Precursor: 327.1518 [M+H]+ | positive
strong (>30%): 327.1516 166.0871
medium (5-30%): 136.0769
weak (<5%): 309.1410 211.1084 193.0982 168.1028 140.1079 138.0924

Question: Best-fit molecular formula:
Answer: C16H20F2N2O3
Question: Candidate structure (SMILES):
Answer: FC1(F)C2CC(NC(=O)C3(c4cc(C)no4)CCOCC3)CC21
Question: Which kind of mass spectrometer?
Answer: Bruker timsTOF Pro 2
Question: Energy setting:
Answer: 20 eV
Question: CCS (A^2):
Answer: 173.8
